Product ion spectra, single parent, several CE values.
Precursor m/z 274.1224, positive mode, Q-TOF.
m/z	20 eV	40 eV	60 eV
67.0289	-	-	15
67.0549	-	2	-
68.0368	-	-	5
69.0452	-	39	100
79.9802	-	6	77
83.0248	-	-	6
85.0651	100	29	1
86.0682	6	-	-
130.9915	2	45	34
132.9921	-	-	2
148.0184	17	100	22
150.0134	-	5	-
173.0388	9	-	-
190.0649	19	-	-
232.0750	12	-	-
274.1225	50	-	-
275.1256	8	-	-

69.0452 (C3H5N2+) becomes the base peak at high energy, while 85.0651 (C5H9O+) holds that role at low energy.
1. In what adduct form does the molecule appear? [M+H]+
2. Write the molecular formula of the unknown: C11H19N3O3S
3. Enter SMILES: CC(C)n1cc(S(=O)(=O)NC2(C)CCOC2)cn1
